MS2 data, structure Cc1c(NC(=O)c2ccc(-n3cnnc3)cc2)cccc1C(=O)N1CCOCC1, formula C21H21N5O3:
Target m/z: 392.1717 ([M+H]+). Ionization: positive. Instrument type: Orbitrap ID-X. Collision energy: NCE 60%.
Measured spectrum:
- Intense [>30%]: 172.051 145.040
- Moderate [5-30%]: 160.039 70.029 277.109 104.049 79.054 250.097
